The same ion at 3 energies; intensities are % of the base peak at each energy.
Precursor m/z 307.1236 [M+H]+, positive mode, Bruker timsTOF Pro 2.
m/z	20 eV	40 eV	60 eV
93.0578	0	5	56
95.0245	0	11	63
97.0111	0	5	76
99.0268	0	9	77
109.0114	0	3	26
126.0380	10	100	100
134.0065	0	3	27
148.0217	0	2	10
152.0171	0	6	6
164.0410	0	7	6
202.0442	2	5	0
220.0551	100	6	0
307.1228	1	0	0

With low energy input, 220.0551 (C10H10N3OS+) is the prominent product ion; with high energy input, 126.0380 (C6H8NS+) is.
{"fragments": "220.0551 C10H10N3OS+, 148.0217 C8H6NS+, 134.0065 C7H4NS+, 126.0380 C6H8NS+, 109.0114 C6H5S+, 99.0268 C5H7S+, 97.0111 C5H5S+, 95.0245 C4H3N2O+", "formula": "C14H18N4O2S", "smiles": "O=C(NCC(c1cccs1)N1CCOCC1)c1ncc[nH]1", "name": "N-[2-(morpholin-4-yl)-2-(thiophen-2-yl)ethyl]-1H-imidazole-2-carboxamide"}
